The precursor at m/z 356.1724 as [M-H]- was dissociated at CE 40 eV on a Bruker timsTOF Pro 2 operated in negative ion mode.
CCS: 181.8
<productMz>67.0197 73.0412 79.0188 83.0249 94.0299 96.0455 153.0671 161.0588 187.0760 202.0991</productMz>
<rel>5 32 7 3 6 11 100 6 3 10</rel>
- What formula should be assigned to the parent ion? C18H22N5O3-
- Neutral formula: C18H23N5O3
- Index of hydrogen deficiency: 10
- Structure, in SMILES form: Cn1nccc1C1C(NCC(=O)NCc2ccco2)CC(=O)N1C1CC1
